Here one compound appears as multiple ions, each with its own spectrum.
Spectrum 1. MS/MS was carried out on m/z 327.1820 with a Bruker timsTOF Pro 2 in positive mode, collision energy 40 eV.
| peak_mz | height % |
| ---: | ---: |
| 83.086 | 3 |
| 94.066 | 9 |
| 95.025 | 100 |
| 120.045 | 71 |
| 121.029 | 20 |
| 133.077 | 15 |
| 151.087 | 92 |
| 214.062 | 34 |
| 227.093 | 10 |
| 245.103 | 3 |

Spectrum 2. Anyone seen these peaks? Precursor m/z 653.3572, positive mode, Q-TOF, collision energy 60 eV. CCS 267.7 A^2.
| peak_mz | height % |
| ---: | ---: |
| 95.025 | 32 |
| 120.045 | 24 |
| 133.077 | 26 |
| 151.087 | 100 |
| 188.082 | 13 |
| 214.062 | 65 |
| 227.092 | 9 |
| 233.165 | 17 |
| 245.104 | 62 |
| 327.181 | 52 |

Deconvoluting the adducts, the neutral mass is 326.1747 from 327.1820 as [M+H]+, 326.1750 from 653.3572 as [2M+H]+.
FORMULA	C18H22N4O2
FRAGMENTS	from the [2M+H]+ precursor, 327.181 C18H23N4O2+, 245.104 C12H13N4O2+, 214.062 C11H8N3O2+, 151.087 C8H11N2O+, 95.025 C4H3N2O+
SMILES	CN(C(=O)c1ccc(NC(=O)c2cc[nH]n2)cc1)C1CCCCC1
